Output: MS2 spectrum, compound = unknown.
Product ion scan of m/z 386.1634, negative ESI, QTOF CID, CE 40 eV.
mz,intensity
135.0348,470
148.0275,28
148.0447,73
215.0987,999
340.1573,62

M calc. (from [M+HCOO]-): 386.1634 - 44.9982 = 341.1652 Da
Taking C18H20FN5O from the 37 candidates at 10 ppm (0.0 ppm error, RDBE 11).
Can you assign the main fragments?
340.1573 C18H19FN5O-, loss of formic acid from the adduct (CH2O2)
215.0987 C13H12FN2-, loss of C6H9N3O3
148.0447 C8H5FN2-, loss of C11H16N3O3
135.0348 C7H4FN2-, loss of C12H17N3O3
For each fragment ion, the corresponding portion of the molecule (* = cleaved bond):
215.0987 *CC1CCN(c2ccc(C#N)cc2F)CC1
135.0348 *N(*)c1ccc(C#N)cc1F
Hence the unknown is N1(c2ccc(C#N)cc2F)CCC(CNC(=O)c2cnn(C)c2)CC1, corresponding to C18H20FN5O.
